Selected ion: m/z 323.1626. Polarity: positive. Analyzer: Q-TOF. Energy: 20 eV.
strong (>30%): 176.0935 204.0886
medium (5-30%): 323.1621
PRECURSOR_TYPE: [M+H]+
Which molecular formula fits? C17H18N6O
Fragment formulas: 204.0886 C9H10N5O+; 176.0935 C8H10N5+
How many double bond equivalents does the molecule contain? 12
What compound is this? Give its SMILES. CCn1cnc2c(NCC(=O)N3CCc4ccccc43)ncnc21
